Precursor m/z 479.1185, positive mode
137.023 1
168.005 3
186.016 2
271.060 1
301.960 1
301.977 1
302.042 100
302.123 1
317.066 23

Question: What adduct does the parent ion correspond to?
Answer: [M+H]+
Question: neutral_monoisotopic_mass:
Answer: 478.1111
Question: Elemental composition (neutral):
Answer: C22H22O12
Question: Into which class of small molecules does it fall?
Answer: Flavonoids
Question: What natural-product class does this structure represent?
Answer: Shikimates and Phenylpropanoids / Flavonoids / Flavones
Question: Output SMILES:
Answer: COc1c(OC2OC(CO)C(O)C(O)C2O)cc2oc(-c3ccc(O)c(O)c3)cc(=O)c2c1O
Question: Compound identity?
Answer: Nepitrin
Question: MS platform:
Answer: Orbitrap ID-X
Question: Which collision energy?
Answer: 60% (normalized)
